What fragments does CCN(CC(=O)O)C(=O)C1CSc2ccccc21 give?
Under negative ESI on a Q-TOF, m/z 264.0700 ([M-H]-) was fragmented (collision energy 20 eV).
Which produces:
102.056 / 1000 C4H8NO2-
162.014 / 23 C9H6OS-
163.022 / 117 C9H7OS-
220.081 / 314 C12H14NOS-
Collision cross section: 161.9
